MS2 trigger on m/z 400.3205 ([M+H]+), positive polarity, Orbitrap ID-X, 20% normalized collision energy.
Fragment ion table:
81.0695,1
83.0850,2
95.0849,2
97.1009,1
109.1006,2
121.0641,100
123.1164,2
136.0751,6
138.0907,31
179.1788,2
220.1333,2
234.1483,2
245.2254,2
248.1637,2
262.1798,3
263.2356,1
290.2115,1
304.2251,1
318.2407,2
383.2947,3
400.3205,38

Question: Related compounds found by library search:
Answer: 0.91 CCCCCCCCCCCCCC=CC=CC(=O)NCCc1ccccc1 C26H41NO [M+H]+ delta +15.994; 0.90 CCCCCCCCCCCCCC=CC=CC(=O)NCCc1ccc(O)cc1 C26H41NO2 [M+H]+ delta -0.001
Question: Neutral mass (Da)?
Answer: 399.3137
Question: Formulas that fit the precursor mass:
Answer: C16H39F2N7O2 (-0.3 ppm), C26H41NO2 (-1.3 ppm), C19H41N7S (-3.0 ppm); 8 CHNOPSFCl formulas within 5 ppm
Question: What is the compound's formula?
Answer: C26H41NO2
Question: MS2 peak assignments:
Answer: 138.0907 C8H12NO+; 136.0751 C8H10NO+; 121.0641 C8H9O+
Question: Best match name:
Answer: (9Z,12Z)-N-(3-Methoxybenzyl)Octadeca-9,12-Dienamide
Question: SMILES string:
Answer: CCCCCC=CCC=CCCCCCCCC(=O)NCc1cccc(OC)c1
Question: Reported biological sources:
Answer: Lepidium meyenii
